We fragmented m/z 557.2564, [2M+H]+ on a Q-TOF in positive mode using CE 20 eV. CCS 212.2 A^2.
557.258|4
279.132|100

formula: C12H17F3N2O2
fragments: 279.132 C12H18F3N2O2+
